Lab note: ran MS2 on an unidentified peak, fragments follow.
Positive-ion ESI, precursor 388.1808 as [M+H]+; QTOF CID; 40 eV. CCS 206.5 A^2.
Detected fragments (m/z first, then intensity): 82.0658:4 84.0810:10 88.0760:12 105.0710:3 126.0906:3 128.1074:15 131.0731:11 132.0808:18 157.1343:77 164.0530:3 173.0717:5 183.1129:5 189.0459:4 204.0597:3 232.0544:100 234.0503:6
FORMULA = C19H25N5O2S
SMILES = Cc1cc(C)cc(-c2nnc(NC(=O)N3CCC4OCCN(C)C4C3)s2)c1
